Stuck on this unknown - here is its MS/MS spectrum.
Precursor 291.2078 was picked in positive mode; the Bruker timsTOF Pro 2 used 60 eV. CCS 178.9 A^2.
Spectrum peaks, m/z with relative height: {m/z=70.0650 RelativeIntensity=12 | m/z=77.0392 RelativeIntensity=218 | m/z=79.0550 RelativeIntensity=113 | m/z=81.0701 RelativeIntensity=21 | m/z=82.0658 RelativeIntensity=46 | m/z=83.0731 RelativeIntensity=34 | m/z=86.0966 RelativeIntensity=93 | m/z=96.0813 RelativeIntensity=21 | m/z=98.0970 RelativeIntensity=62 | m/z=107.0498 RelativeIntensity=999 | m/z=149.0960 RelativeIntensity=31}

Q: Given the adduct [M+H]+, what is the neutral mass? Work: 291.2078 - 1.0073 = 290.2005 Da.
9 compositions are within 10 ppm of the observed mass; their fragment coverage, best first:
C17H26N2O2 +3.8 ppm, 100%
C14H27FN2O3 -0.2 ppm, 98%
C10H26N8S +1.4 ppm, 85%
C12H27ClN6 +6.7 ppm, 80%
Tied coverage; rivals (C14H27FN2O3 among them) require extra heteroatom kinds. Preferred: C17H26N2O2, +3.8 ppm, RDBE 6.
Diagnostic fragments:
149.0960 C10H13O+, loss of C7H14N2O
107.0498 C7H7O+, loss of C10H20N2O
98.0970 C6H12N+, loss of C11H15NO2
86.0966 C5H12N+, loss of C12H15NO2
83.0731 C5H9N+, loss of C12H18NO2
82.0658 C5H8N+, loss of C12H19NO2
79.0550 C6H7+, loss of C11H20N2O2
77.0392 C6H5+, loss of C11H22N2O2; phenyl
Hence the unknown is CC(C)Oc1cccc(CC(=O)NC2CCNC2(C)C)c1, corresponding to C17H26N2O2.
